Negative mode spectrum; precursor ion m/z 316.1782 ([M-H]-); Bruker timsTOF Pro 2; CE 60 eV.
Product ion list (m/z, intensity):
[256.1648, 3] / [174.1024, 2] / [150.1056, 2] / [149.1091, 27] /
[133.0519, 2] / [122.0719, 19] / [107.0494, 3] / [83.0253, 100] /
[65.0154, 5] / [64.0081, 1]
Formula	C16H23N5O2
Groups	amide, pyrazole
Smiles	Cc1nc(C(C)(C)NC(=O)c2cc(C3CCCCC3)[nH]n2)no1
